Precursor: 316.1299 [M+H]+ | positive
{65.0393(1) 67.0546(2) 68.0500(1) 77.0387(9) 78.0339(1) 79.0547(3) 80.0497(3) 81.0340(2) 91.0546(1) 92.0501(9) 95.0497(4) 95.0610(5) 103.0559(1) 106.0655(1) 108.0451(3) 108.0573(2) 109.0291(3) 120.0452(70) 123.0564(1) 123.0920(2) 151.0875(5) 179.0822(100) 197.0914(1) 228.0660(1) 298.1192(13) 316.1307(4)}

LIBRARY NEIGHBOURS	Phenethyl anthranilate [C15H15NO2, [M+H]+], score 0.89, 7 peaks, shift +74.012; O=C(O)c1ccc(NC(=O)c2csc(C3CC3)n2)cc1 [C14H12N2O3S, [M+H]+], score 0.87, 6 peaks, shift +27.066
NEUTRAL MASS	315.1219
CANDIDATE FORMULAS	C9H23ClN5O3P (-0.3 ppm), C8H19ClFN7O3 (+1.4 ppm), C16H17N3O4 (+2.3 ppm), C11H18ClN7O2 (+5.0 ppm); 44 CHNOPSFCl formulas within 10 ppm
FORMULA	C16H17N3O4
FRAGMENTS	298.1192 C16H16N3O3+, 179.0822 C9H11N2O2+, 120.0452 C7H6NO+, 92.0501 C6H6N+, 77.0387 C6H5+
NEUTRAL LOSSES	H2O (water) to 298.1192
SMILES	CCc1n[nH]c(=O)c(C(=O)Nc2ccc(C(=O)O)cc2)c1CC
INSTRUMENT	Bruker timsTOF Pro 2
COLLISION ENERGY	stepped 20/40/60 eV
CCS	176.0
